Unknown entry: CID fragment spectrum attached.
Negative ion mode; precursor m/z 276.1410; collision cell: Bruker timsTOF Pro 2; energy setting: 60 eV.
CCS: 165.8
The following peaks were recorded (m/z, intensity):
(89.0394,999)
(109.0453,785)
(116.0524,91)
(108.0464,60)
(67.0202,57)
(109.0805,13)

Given [M-H]-, one obtains M = 276.1410 + 1.0073 = 277.1483 Da.
Within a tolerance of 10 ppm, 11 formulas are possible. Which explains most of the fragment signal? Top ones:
C9H20FN7S -0.8 ppm, 97%
C16H20FNO2 +1.7 ppm, 99%
C9H17F2N7O +7.3 ppm, 99%
Fragment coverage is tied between C16H20FNO2 and C9H17F2N7O; the assignment is C16H20FNO2 (+1.7 ppm, RDBE 7).
Consistent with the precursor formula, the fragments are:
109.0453 C7H6F-, loss of C9H13NO2
89.0394 C7H5-, loss of C9H14FNO2
Interpreted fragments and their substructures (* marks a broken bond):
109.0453 *c1ccc(F)cc1C
89.0394 *c1ccc(*)c(C)c1
The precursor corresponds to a C16H20FNO2 species with structure Cc1cc(F)ccc1C(=O)NC1C2CCC(C2)C1CO.
